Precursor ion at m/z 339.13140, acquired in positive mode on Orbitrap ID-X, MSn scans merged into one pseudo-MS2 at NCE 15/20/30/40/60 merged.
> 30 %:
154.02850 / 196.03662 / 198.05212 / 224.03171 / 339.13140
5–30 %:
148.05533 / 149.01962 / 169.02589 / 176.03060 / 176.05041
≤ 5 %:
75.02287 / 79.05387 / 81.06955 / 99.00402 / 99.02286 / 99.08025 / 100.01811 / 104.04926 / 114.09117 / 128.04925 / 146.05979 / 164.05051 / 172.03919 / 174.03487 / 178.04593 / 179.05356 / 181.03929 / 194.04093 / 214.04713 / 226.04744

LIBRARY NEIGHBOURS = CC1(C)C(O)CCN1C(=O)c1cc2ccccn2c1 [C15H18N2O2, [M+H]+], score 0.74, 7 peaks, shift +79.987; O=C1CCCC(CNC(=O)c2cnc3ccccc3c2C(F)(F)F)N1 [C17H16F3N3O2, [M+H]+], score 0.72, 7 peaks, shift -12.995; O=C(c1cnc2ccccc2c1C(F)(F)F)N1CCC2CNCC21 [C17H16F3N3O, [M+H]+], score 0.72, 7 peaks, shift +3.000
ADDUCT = [M+H]+
CANDIDATE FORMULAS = C17H17F3N2O2 (-0.3 ppm), C14H21ClF6 (+1.6 ppm), C14H27ClN2OS2 (-3.6 ppm); 34 CHNOPSFCl formulas within 5 ppm
FORMULA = C17H17F3N2O2
FRAGMENTS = 224.03171 C11H5F3NO+; 196.03662 C10H5F3N+; 154.02850 C10H4NO+
GROUPS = amide, benzene ring, pyridine, trifluoromethyl
SMILES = O=C(NCC1CCCOC1)c1cnc2ccccc2c1C(F)(F)F
